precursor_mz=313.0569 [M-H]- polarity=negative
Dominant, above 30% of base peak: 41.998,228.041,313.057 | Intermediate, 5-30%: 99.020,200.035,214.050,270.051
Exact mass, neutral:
314.0651
Formula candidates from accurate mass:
C14H18O4S2 (-1.5 ppm), C14H13ClF2N2O2 (+2.6 ppm), C14H10N4O5 (-3.0 ppm); 33 CHNOPSFCl formulas within 5 ppm
Assigned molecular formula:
C14H10N4O5
What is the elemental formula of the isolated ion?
C14H9N4O5-
Annotate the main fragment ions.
270.051 C13H8N3O4-, 228.041 C11H6N3O3-, 200.035 C11H6NO3-, 99.020 C3H3N2O2-, 41.998 CNO-
Calc. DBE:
12
Library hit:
dantrolene
Predicted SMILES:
[O-][N+](=O)c1ccc(-c2ccc(C=NN3CC(=O)NC3=O)o2)cc1
MS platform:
Orbitrap ID-X
Which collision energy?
20% (normalized)
